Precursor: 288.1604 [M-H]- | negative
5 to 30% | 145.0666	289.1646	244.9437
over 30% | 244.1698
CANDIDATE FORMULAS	C15H25F2NS (+0.3 ppm), C17H23NO3 (-0.4 ppm), C11H24N5O2P (+3.2 ppm), C14H24FNO4 (-4.4 ppm), C15H22F3NO (+8.0 ppm); 12 CHNOPSFCl formulas within 10 ppm
FORMULA	C17H23NO3
FRAGMENTS	244.1698 C16H22NO-, 145.0666 C10H9O-
NEUTRAL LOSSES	CO2 (carbon dioxide) to 244.1698
GROUPS	carboxylic acid, amide, benzene ring
SMILES	CC(CC(=O)NC1CCCCC1)(C(=O)O)c1ccccc1
INSTRUMENT	Bruker timsTOF Pro 2
COLLISION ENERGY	20 eV
CCS	171.0
